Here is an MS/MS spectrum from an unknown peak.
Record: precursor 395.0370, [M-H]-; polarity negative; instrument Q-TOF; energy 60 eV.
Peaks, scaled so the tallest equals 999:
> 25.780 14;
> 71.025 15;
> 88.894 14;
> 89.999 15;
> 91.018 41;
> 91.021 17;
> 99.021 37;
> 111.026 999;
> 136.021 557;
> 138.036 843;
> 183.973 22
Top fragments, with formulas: 138.036 C7H5FNO-, 136.021 C7H3FNO-, 111.026 C6H4FO-, 99.021 C3H3N2O2-, 91.018 C6H3O-. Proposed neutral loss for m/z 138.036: C11H9Cl2NO2. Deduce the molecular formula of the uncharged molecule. C18H15Cl2FN2O3. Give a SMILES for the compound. O=C(CNC(=O)c1ccc(Cl)c(Cl)c1)NC1CCOc2c(F)cccc21.
